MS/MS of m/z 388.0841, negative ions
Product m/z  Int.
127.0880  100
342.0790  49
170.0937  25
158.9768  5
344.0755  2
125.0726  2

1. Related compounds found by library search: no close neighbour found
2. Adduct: [M+HCOO]-
3. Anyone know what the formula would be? C15H19Cl2N3O2
4. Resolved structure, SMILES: CNC(=O)C1CCCN1C(=O)NCCc1cc(Cl)cc(Cl)c1
5. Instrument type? Bruker timsTOF Pro 2
6. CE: stepped 20/40/60 eV
7. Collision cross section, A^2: 190.0
